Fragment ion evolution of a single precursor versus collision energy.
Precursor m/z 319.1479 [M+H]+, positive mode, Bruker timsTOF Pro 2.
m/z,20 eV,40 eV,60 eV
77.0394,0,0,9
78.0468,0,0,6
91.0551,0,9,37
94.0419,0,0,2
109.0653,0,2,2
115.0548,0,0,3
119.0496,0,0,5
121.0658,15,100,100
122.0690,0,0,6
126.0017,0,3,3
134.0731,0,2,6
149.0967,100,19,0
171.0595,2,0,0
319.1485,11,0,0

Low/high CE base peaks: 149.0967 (C10H13O+) / 121.0658 (C8H9O+).
fragments	149.0967 C10H13O+; 121.0658 C8H9O+; 91.0551 C7H7+
formula	C17H22N2O2S
smiles	CCN(C(=O)c1csnc1C)C(C)Cc1ccc(OC)cc1
